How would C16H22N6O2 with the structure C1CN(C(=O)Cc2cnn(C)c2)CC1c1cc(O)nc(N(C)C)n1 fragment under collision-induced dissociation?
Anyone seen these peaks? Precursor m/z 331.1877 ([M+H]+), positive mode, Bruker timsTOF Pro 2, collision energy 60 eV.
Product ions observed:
95.0612 999
110.0609 520
180.1143 305
178.0981 128
71.0609 93
108.0453 89
166.0985 72
122.0609 66
94.0656 64
82.0658 35
80.0499 28
135.0564 27
114.0674 24
123.0566 23
96.0813 23
133.0402 22
